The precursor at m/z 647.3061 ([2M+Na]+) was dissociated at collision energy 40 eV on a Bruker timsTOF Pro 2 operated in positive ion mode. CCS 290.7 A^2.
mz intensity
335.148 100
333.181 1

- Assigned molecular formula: C17H20N4O2
